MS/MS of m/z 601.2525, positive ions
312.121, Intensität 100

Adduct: [2M+Na]+
Formula: C16H19NO4
Instrument: Bruker timsTOF Pro 2
Collision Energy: 20/40/60 eV combined
Ccs: 225.8
